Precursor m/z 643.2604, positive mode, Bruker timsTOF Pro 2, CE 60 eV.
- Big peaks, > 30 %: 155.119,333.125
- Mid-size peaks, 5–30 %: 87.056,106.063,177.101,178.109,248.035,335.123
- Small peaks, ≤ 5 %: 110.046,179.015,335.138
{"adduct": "[2M+Na]+", "formula": "C15H22N2O3S", "fragments": "248.035 C10H11NNaO3S+, 177.101 C8H14N2NaO+, 155.119 C8H15N2O+, 106.063 C5H9NNa+, 87.056 C3H7N2O+", "smiles": "O=C(NCCS(=O)(=O)Cc1ccccc1)NC1CCCC1", "name": "3-cyclopentyl-1-(2-phenylmethanesulfonylethyl)urea"}
